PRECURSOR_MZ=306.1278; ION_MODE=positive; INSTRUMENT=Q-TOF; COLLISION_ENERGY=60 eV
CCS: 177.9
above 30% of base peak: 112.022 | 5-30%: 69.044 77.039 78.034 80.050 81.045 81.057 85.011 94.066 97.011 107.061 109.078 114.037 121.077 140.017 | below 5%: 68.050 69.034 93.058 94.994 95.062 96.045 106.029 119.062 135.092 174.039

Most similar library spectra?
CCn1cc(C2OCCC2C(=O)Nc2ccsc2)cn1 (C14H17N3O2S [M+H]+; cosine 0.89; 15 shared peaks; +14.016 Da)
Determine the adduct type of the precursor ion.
[M+H]+
Formula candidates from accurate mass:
C8H19N9S2 (+0.1 ppm), C15H19N3O2S (+2.4 ppm), C9H19ClF3N5O (-8.2 ppm); 39 CHNOPSFCl formulas within 10 ppm
Proposed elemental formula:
C15H19N3O2S
Note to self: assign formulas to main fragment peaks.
112.022 C5H6NS+; 94.066 C6H8N+; 85.011 C4H5S+; 81.045 C4H5N2+; 80.050 C5H6N+
Chemical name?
(2S,3S)-2-(1-ethyl-1H-pyrazol-4-yl)-N-(4-methylthiophen-3-yl)oxolane-3-carboxamide
Elucidated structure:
CCn1cc(C2OCCC2C(=O)Nc2cscc2C)cn1
